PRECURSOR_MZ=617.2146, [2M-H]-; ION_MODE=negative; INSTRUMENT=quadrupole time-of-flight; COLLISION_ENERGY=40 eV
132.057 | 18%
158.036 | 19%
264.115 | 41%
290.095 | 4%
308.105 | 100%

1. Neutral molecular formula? C17H15N3O3
2. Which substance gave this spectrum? 2-{2-[(1H-1,3-benzodiazol-2-yl)carbamoyl]ethyl}benzoic acid
3. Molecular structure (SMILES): O=C(CCc1ccccc1C(=O)O)Nc1nc2ccccc2[nH]1
